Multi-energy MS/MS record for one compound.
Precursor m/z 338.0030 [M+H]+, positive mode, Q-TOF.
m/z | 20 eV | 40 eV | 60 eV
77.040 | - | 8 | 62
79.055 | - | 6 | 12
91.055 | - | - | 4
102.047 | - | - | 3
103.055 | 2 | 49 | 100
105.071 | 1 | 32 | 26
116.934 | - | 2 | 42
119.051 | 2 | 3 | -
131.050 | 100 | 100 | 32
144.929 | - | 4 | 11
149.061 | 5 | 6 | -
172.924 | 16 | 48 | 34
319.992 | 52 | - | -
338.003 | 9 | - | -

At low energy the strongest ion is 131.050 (C9H7O+), but at high energy 103.055 (C8H7+) outgrows it.
Q: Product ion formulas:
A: 319.992 C14H11BrNO3+; 172.924 C5H2BrO2+; 144.929 C4H2BrO+; 131.050 C9H7O+; 116.934 C3H2Br+; 105.071 C8H9+; 103.055 C8H7+; 79.055 C6H7+
Q: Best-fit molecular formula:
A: C14H12BrNO4
Q: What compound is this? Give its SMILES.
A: c1(C(=O)NCCc2ccc(C(=O)O)cc2)coc(Br)c1
